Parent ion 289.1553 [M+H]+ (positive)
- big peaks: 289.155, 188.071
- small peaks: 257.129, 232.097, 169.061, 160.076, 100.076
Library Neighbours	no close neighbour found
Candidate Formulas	C11H23F3N2OS (-1.0 ppm), C16H20N2O3 (+2.2 ppm), C13H24ClF3O (+4.3 ppm); 11 CHNOPSFCl formulas within 5 ppm
Formula	C16H20N2O3
Smiles	COC1CCN(C(=O)c2ccc(C(=O)NC3CC3)cc2)C1
Instrument	Orbitrap ID-X
Collision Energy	NCE 20%
